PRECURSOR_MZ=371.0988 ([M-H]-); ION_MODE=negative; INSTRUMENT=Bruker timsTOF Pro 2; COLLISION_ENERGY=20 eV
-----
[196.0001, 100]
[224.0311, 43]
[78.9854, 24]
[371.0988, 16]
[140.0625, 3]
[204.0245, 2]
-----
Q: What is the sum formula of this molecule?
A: C15H18F2N4O3S
Q: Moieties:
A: amide; sulfone; benzene ring
Q: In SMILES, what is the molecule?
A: Cc1ccc(NC(=O)C(C)n2nc(C(F)F)c(S(C)(=O)=O)n2)c(C)c1
